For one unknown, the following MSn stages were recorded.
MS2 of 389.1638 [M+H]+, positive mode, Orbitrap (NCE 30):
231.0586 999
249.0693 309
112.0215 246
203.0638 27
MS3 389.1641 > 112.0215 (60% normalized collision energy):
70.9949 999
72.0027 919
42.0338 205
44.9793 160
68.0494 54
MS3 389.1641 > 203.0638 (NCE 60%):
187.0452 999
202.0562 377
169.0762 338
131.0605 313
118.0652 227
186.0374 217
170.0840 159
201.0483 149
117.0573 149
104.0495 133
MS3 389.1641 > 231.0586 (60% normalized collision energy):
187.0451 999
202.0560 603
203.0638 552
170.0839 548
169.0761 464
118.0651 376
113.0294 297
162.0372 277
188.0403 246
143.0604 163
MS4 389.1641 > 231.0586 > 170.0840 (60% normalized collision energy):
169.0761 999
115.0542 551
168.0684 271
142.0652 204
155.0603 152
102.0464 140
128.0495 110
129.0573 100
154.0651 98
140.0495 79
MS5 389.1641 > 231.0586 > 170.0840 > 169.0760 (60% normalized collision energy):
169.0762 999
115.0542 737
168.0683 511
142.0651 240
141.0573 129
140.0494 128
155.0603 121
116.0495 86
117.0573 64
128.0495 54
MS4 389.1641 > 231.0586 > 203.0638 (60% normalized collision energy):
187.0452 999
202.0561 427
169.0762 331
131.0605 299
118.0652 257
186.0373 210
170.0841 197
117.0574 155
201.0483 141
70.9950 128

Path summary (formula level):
C19H25N4O3S+ -(C14H19N3O3)-> C5H6NS+
C19H25N4O3S+ -(C8H14N2O3)-> C11H11N2S+
C19H25N4O3S+ -(C7H14N2O2)-> C12H11N2OS+ -(CHOS)-> C11H10N2+ -(H)-> C11H9N2+
C19H25N4O3S+ -(C7H14N2O2)-> C12H11N2OS+ -(CO)-> C11H11N2S+
Question: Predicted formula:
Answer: C19H24N4O3S
Question: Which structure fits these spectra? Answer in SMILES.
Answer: COCC(=O)N1CCN(C(=O)c2cccc(NCc3nc(C)cs3)c2)CC1
